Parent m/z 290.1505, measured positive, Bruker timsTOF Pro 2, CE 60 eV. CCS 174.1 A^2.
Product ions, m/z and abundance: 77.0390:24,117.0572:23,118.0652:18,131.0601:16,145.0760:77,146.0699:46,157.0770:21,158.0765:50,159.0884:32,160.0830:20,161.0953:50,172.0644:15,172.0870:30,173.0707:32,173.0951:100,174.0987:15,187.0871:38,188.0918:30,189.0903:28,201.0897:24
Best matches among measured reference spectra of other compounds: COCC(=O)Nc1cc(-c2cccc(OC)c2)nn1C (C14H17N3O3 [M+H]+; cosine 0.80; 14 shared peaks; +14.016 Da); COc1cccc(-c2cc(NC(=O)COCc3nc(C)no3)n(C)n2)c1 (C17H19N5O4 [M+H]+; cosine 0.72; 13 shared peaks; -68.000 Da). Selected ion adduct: [M+H]+. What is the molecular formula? C15H19N3O3. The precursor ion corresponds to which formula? C15H20N3O3+. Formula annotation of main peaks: 187.0871 C11H11N2O+, 173.0707 C10H9N2O+, 145.0760 C9H9N2+. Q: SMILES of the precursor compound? C(C)OCC(=O)Nc1cc(-c2cccc(OC)c2)nn1C.
